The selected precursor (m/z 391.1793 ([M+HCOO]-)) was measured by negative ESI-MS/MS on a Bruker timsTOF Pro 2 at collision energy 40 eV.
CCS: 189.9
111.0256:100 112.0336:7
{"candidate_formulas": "C12H29Cl2FN6 (-1.1 ppm), C18H23FN4O2 (+1.7 ppm), C16H31N2O2PS (-9.5 ppm); 45 CHNOPSFCl formulas within 10 ppm", "formula": "C18H23FN4O2", "smiles": "O=C(CN1CCCC(c2ccn[nH]2)C1)NCCOc1ccc(F)cc1"}
